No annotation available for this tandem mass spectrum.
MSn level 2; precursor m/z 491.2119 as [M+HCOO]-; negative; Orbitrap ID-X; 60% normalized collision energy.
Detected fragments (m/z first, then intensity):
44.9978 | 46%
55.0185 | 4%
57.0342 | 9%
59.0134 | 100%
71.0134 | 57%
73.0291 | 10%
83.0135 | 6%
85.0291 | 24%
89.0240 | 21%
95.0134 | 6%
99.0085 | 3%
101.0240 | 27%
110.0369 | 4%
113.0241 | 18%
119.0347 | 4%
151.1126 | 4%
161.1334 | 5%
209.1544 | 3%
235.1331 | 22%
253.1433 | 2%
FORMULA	C21H34O10
SMILES	CC(=O)C1CC(C(C)(C)OC2OC(CO)C(O)C(O)C2O)CCC2(CO)OC(=O)CC12
REPORTED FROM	Atractylodes lancea, Atractylodes japonica
